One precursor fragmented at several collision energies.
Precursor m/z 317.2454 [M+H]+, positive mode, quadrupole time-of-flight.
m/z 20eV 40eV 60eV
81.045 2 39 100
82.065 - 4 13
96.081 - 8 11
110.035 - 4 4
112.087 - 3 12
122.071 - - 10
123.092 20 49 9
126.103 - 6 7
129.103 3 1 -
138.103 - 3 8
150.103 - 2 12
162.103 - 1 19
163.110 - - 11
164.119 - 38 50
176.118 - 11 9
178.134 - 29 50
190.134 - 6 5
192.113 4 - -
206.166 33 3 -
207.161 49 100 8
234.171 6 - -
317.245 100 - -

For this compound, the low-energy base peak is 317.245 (C17H29N6+) and the high-energy base peak is 81.045 (C4H5N2+).
Formula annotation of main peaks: 207.161 C11H19N4+, 206.166 C12H20N3+, 178.134 C10H16N3+, 176.118 C10H14N3+, 164.119 C9H14N3+, 163.110 C9H13N3+, 162.103 C9H12N3+, 150.103 C8H12N3+. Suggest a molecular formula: C17H28N6. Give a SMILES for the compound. CC(C)c1nc(C2CCCCN2Cc2nccn2C(C)C)n[nH]1.
